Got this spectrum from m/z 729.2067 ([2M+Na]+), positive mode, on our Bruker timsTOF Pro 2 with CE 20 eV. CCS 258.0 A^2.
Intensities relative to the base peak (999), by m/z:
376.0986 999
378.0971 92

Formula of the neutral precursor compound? C20H19NO3S
Identify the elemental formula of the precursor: C40H38N2NaO6S2+
Annotate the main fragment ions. 376.0986 C20H19NNaO3S+
